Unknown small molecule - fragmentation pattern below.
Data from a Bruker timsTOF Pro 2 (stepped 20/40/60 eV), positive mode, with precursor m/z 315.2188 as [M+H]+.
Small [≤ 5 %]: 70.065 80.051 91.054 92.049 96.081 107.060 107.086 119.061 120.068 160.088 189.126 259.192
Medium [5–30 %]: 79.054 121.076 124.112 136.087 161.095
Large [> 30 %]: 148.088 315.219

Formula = C18H26N4O
Smiles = CCC(=O)N1CCCC1C1CCCN1c1ncnc2c1CCC2
Name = 1-(1'-{5H,6H,7H-cyclopenta[d]pyrimidin-4-yl}-[2,2'-bipyrrolidin]-1-yl)propan-1-one
